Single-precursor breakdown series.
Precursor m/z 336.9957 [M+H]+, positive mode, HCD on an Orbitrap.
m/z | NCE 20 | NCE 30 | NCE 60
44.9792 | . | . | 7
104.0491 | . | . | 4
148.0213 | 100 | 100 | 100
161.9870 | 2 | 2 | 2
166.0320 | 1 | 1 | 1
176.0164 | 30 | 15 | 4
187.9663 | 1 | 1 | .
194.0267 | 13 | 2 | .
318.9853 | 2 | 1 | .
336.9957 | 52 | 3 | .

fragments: 176.0164 C9H6NOS+; 148.0213 C8H6NS+
formula: C15H10Cl2N2OS
smiles: O=C(Cc1nc2ccccc2s1)Nc1c(Cl)cccc1Cl
